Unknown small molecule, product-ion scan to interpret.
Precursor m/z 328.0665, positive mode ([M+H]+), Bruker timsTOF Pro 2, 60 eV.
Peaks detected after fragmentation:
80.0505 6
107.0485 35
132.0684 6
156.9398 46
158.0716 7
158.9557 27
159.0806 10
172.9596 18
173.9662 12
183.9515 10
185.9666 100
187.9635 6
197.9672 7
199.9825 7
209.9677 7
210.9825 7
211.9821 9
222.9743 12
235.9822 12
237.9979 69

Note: [M+H]+ assumed; M = 328.0665 - 1.0073 = 327.0592 Da.
Allowing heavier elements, C13H18BrN3O2 fits at +3.0 ppm (RDBE 6).
Candidate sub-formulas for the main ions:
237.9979 C9H9BrN3+, loss of C4H10O2
235.9822 C9H7BrN3+, loss of C4H12O2
185.9666 C5H5BrN3+, loss of C8H14O2
173.9662 C4H5BrN3+, loss of C9H14O2
158.9557 C4H4BrN2+, loss of C9H15NO2
156.9398 C4H2BrN2+, loss of C9H17NO2
107.0485 C7H7O+, loss of C6H12BrN3O
Substructure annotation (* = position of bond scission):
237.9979 *C1CCN(c2ncc(Br)cn2)CC1
173.9662 *N(*)c1ncc(Br)cn1
158.9557 *c1ncc(Br)cn1
156.9398 *c1ncc(Br)cn1
Result: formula C13H18BrN3O2, SMILES CCOC(=O)CC1CCN(c2ncc(Br)cn2)CC1
